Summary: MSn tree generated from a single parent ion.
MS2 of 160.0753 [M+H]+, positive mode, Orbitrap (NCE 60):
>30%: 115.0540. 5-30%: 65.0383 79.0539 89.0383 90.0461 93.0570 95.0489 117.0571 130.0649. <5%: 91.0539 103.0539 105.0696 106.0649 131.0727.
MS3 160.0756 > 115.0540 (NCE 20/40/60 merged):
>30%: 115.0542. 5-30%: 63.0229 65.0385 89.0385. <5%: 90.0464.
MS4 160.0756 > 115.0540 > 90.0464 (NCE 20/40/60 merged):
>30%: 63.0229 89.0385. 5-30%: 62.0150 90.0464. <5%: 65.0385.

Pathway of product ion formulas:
C10H10NO+ -(CH3NO)-> C9H7+ -(C2H)-> C7H6+
Which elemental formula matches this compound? C10H9NO. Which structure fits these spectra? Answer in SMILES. Nc1cccc(-c2ccco2)c1. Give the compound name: 3-(furan-2-yl)aniline.
